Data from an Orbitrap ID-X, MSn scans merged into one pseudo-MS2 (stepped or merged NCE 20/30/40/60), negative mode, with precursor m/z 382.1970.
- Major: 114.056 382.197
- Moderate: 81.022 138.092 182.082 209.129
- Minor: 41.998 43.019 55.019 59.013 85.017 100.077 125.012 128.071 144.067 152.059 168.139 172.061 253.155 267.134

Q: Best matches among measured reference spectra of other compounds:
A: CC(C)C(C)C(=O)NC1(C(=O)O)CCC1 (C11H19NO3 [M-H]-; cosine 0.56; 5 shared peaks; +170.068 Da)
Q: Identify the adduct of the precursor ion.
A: [M-H]-
Q: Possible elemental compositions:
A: C11H26FN9O5 (+0.5 ppm), C21H34ClNOS (-1.8 ppm), C14H25N9O4 (+3.5 ppm), C18H29N3O6 (-3.5 ppm), C14H25F4N7O (-3.6 ppm); 26 CHNOPSFCl formulas within 5 ppm
Q: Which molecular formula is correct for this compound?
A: C18H29N3O6
Q: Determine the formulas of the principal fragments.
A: 209.129 C11H17N2O2-; 182.082 C9H12NO3-; 152.059 C7H8N2O2-; 144.067 C6H10NO3-; 138.092 C8H12NO-; 128.071 C6H10NO2-; 114.056 C5H8NO2-; 81.022 C4H3NO-
Q: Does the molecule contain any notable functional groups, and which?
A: carboxylic acid; amide; pyrrolidine; epoxide
Q: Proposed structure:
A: O=C(NC(C(=O)N1CCCC1C(=O)O)C(C)CC)C1OC1C(=O)NCCC
